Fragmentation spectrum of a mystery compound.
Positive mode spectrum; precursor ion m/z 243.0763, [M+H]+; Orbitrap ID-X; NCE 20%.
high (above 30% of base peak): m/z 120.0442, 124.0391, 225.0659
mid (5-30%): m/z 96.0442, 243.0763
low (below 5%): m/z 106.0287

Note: [M+H]+ assumed; M = 243.0763 - 1.0073 = 242.0690 Da.
5 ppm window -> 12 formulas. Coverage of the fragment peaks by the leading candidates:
C13H10N2O3 -0.5 ppm, 100%
C5H12ClFN6O2 -1.7 ppm, 89%
C7H11N6O2P +3.8 ppm, 83%
Scoring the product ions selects C13H10N2O3 (mass error -0.5 ppm, RDBE 10).
Fragment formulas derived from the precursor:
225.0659 C13H9N2O2+, loss of water (H2O)
120.0442 C7H6NO+, loss of C6H5NO2
Likely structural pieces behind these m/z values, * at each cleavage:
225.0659 *C(=O)c1ccc(NC(=O)c2ccccn2)cc1
Answer: 4-(pyridine-2-amido)benzoic acid; C13H10N2O3; O=C(O)c1ccc(NC(=O)c2ccccn2)cc1
